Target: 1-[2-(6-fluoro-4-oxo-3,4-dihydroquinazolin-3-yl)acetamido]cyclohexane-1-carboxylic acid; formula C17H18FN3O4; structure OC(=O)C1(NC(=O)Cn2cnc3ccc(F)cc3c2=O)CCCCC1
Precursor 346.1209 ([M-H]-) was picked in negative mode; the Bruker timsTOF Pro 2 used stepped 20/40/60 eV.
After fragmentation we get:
pk 163.032 100 <C8H4FN2O->
pk 346.122 88 <C17H17FN3O4->
pk 142.088 52 <C7H12NO2->
pk 177.048 41 <C9H6FN2O->
pk 302.132 15 <C16H17FN3O2->
pk 150.037 5
pk 328.112 3 <C17H15FN3O3->
pk 120.026 3
pk 176.038 2
CCS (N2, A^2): 185.4
